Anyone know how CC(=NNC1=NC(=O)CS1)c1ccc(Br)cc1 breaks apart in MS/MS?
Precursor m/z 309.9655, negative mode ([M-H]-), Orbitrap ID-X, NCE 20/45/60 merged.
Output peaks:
strong (>30%): 309.9646
medium (5-30%): 235.9823
weak (<5%): 78.9183
